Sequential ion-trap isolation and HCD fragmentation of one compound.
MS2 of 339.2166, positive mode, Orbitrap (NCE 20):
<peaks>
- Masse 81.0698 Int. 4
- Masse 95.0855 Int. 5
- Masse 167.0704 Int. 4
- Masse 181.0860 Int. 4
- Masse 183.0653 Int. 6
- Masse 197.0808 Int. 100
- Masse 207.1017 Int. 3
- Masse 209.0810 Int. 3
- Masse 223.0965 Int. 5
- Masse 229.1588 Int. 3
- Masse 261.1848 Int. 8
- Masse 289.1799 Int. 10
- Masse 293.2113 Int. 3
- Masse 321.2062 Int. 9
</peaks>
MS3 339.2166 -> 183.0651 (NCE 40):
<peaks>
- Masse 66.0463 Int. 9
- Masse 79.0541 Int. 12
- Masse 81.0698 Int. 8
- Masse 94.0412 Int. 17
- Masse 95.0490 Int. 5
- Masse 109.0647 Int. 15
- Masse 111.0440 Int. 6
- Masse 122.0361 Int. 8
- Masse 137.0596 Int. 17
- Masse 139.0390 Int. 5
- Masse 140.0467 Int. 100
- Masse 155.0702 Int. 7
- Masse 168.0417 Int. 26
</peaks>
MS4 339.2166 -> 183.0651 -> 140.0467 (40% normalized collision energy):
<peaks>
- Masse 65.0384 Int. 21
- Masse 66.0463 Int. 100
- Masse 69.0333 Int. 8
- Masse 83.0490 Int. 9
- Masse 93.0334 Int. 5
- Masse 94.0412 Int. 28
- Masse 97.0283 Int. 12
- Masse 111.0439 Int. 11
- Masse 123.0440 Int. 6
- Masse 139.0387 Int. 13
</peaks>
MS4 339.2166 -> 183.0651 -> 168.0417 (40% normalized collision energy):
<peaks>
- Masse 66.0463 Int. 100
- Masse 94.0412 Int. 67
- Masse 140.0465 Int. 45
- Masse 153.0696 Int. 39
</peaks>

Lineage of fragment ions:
C19H31O5+ -(C10H20O)-> C9H11O4+ -(C2H3O)-> C7H8O3+
C19H31O5+ -(C10H20O)-> C9H11O4+ -(CH3)-> C8H8O4+
Which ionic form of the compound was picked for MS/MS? [M+H]+
Deduce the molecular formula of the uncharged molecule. C19H30O5
Any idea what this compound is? idebenone
Please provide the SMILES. COC1=C(OC)C(=O)C(CCCCCCCCCCO)=C(C)C1=O
